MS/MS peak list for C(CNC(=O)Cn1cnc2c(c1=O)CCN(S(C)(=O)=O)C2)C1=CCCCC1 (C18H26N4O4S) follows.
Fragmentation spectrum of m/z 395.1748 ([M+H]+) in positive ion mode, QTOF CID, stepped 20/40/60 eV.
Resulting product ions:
small [up to 5%] | 164.081 [C8H10N3O+],126.128 [C8H16N+],80.049 [C5H6N+]
medium [5 to 30%] | 242.059 [C9H12N3O3S+],287.081 [C10H15N4O4S+],107.061 [C6H7N2+],109.101 [C8H13+],272.052,134.071 [C7H8N3+],67.054 [C5H7+],132.056 [C7H6N3+],214.065 [C8H12N3O2S+]
large [over 30%] | 270.054 [C10H12N3O4S+],162.067 [C8H8N3O+],190.061 [C9H8N3O2+],395.175 [C18H27N4O4S+]
Ion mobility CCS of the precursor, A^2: 199.7
